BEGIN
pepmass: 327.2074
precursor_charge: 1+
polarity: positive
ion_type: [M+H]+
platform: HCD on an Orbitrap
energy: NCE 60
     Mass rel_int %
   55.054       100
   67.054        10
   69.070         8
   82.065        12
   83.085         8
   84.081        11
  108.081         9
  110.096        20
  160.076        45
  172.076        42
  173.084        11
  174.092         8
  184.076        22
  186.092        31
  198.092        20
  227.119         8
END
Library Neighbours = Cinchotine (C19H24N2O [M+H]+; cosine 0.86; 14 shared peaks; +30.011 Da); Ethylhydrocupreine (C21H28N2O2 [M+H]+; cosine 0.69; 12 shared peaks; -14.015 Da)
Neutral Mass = 326.1994
Formula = C20H26N2O2
Fragments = 172.076 C11H10NO+, 160.076 C10H10NO+, 55.054 C4H7+
Diagnostic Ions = 84.081 = tetrahydropyridinium (piperidine type)
Class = Cinchona alkaloids
Np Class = Alkaloids; Tryptophan alkaloids
Smiles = CCC1CN2CCC1CC2C(O)c1ccnc2ccc(OC)cc12
Main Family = Rubiaceae
